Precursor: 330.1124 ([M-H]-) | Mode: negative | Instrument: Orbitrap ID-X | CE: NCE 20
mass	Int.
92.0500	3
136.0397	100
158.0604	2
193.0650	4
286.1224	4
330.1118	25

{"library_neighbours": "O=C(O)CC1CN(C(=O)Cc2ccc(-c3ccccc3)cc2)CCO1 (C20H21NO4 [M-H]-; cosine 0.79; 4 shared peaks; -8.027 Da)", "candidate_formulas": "C12H27FNO2PS2 (-2.4 ppm), C15H22ClNO5 (+3.1 ppm), C21H17NO3 (-3.5 ppm); 29 CHNOPSFCl formulas within 5 ppm", "formula": "C21H17NO3", "fragments": "286.1224 C20H16NO-; 193.0650 C14H9O-; 136.0397 C7H6NO2-", "smiles": "CC(=CC(=O)Nc1ccccc1C(=O)O)c1ccc2ccccc2c1"}
